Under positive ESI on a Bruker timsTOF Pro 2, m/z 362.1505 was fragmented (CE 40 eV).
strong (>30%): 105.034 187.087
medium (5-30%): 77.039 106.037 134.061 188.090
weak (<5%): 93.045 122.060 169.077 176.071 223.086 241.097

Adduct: [M+H]+
Neutral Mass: 361.1426
Candidate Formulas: C21H19N3O3 (+1.6 ppm), C13H29ClNO6P (+3.1 ppm), C13H23F4N3O2S (-4.1 ppm), C12H22F3N3O6 (-7.9 ppm), C9H25FN7O3PS (-8.0 ppm); 81 CHNOPSFCl formulas within 10 ppm
Formula: C21H19N3O3
Precursor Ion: C21H20N3O3+
Fragments: 187.087 C11H11N2O+; 134.061 C8H8NO+; 105.034 C7H5O+; 77.039 C6H5+
Diagnostic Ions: 105.034 = benzoyl; 77.039 = phenyl
Smiles: O=C(CCNC(=O)c1ccccc1)Nc1cccnc1Oc1ccccc1
